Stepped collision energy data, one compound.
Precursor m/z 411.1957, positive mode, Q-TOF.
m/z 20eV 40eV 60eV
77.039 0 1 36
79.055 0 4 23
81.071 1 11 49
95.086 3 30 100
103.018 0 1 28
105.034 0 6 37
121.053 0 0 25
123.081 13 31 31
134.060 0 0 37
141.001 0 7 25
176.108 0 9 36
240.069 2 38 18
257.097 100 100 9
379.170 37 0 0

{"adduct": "[M+H]+", "formula": "C20H30N2O5S", "smiles": "COC(=O)CC1(NC(=O)c2ccc(S(=O)(=O)N(C)C(C)C)cc2)CCCCC1"}
